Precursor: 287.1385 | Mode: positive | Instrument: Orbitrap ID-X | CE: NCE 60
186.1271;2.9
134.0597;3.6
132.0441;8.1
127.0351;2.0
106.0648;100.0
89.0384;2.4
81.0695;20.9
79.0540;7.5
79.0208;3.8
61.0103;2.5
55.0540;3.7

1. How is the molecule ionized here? [M+H-H2O]+
2. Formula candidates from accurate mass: C10H21N6O3P (+1.7 ppm), C16H20N2O4 (-1.7 ppm), C11H20F4N2O3 (+2.6 ppm), C16H23ClF2O (+4.1 ppm); 16 CHNOPSFCl formulas within 5 ppm
3. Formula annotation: C16H20N2O4
4. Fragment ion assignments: 134.0597 C8H8NO+, 132.0441 C8H6NO+, 106.0648 C7H8N+, 81.0695 C6H9+, 79.0540 C6H7+, 55.0540 C4H7+
5. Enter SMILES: NC(=O)Cc1ccc(NC(=O)C2CCCC(C(=O)O)C2)cc1
